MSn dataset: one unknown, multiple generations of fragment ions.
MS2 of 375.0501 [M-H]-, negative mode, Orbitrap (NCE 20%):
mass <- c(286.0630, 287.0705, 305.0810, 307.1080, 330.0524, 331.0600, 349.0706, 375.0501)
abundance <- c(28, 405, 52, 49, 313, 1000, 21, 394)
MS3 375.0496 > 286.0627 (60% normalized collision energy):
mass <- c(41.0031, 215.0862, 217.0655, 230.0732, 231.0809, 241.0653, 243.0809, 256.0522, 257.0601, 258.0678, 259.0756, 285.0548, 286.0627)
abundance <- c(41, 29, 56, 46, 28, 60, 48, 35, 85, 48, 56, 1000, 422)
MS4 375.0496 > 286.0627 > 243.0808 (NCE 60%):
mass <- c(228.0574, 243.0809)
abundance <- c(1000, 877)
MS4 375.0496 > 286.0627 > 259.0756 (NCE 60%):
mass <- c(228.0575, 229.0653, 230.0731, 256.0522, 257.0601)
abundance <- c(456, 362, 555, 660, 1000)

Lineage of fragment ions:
C21H11O7- -(C2HO4)-> C19H10O3-
- Identify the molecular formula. C21H12O7
- Ontology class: 1-benzopyrans
- Translate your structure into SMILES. O=C(O)c1ccc2c(c1)C1(OC2=O)c2ccc(O)cc2Oc2cc(O)ccc21
- What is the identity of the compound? 6-Carboxyfluorescein
